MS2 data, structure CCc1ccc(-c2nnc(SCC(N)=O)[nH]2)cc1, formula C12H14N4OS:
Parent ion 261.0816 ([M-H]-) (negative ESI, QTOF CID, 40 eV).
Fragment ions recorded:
244.054 7 = C12H10N3OS-, 219.076 4, 218.077 8 = C11H12N3S-, 216.060 52 = C11H10N3S-, 204.059 88 = C10H10N3S-, 203.054 89, 188.054 5, 187.099 52, 175.046 100, 172.087 80 = C10H10N3-, 172.075 30, 157.064 57, 130.068 7, 116.052 4, 84.988 3 = C2HN2S-
Collision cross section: 164.0
